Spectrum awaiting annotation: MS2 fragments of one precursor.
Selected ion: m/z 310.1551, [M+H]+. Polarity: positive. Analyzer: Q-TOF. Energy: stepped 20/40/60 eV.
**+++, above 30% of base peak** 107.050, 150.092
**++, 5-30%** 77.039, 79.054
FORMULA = C18H19N3O2
SMILES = Cc1ccc(-c2noc(CN(C)Cc3cccc(O)c3)n2)cc1
